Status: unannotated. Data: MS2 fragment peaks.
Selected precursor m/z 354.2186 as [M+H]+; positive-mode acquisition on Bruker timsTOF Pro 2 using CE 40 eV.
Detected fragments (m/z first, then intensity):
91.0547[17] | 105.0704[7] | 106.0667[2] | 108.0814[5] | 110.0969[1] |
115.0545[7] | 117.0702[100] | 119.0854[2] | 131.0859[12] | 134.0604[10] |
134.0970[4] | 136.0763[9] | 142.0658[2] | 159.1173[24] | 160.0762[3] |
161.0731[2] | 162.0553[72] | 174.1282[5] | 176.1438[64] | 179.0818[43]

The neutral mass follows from [M+H]+ as 354.2186 - 1.0073 = 353.2113 Da.
With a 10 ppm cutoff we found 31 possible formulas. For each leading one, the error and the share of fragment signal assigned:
C18H28FN3O3 -0.4 ppm, 99%
C21H27N3O2 +2.8 ppm, 99%
C18H31N3O2S -6.7 ppm, 98%
Candidate C21H27N3O2 preferred (+2.8 ppm, RDBE 10); candidates such as C18H28FN3O3 achieve the same coverage only with more heteroatom kinds.
Peak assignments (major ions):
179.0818 C9H11N2O2+, loss of C12H17N
176.1438 C12H18N+, loss of C9H10N2O2
162.0553 C9H8NO2+, loss of C12H20N2
159.1173 C12H15+, loss of C9H13N3O2
136.0763 C8H10NO+, loss of C13H18N2O
134.0604 C8H8NO+, loss of C13H20N2O
131.0859 C10H11+, loss of C11H17N3O2
117.0702 C9H9+, loss of C12H19N3O2
91.0547 C7H7+, loss of C14H21N3O2; benzyl/tropylium
Rough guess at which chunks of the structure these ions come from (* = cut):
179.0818 *C(=O)c1[nH]c(C)c(C(N)=O)c1CC
176.1438 *N1C(C)CC(c2ccccc2)C1C
162.0553 *C(=O)c1[nH]c(C)c(C(*)=O)c1CC
159.1173 *C(C)CC(c1ccccc1)C(*)C
Identified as CCc1c(C(=O)N2C(C)CC(c3ccccc3)C2C)[nH]c(C)c1C(N)=O (molecular formula C21H27N3O2).
